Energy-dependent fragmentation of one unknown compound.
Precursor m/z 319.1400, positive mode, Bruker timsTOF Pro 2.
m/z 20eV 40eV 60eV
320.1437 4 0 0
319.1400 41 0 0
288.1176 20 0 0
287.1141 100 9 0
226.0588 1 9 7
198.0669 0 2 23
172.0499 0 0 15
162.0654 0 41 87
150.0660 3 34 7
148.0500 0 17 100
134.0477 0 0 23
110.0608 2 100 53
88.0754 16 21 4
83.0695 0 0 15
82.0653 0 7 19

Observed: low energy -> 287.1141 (C14H15N4O3+) base peak; high energy -> 148.0500 (C7H6N3O+) base peak.
{"adduct": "[M+H]+", "formula": "C15H18N4O4", "smiles": "COCCN1CC(C(=O)Nc2ccc3[nH]c(=O)[nH]c3c2)CC1=O"}
